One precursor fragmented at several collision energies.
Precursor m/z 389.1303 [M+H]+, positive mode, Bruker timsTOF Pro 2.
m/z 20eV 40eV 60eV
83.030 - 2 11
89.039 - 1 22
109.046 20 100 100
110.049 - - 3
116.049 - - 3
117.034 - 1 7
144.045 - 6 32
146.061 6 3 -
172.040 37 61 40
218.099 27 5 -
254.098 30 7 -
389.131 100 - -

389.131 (C23H18FN2O3+) rules the low-energy spectrum, and 109.046 (C7H6F+) rules the high-energy one.
FRAGMENTS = 218.099 C13H13FNO+; 144.045 C9H6NO+; 109.046 C7H6F+; 89.039 C7H5+
FORMULA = C23H17FN2O3
SMILES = N(C(=O)c1c[nH]c(=O)c2ccccc12)c1cccc(OCc2cccc(F)c2)c1
